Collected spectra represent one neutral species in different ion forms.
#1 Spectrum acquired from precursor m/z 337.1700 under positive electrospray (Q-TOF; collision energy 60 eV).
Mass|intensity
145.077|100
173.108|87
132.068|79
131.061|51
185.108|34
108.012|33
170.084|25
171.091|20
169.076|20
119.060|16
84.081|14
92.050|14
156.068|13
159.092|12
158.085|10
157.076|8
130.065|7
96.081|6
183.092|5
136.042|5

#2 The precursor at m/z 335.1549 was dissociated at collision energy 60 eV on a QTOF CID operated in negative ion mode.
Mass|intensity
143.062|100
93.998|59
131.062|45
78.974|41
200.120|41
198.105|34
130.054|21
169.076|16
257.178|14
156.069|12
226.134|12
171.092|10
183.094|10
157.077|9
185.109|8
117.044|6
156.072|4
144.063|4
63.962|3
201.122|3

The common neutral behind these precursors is 336.1627 from 337.1700 as [M+H]+, 336.1622 from 335.1549 as [M-H]-.
Which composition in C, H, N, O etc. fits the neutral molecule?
C16H24N4O2S
Identify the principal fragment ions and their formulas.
from the [M-H]- precursor, 200.120 C12H14N3-; 143.062 C9H7N2-; 131.062 C8H7N2-; 93.998 CH4NO2S-; 78.974 HNO2S-
Translate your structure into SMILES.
CS(=O)(=O)NCCCN1CCCC(c2nc3ccccc3[nH]2)C1
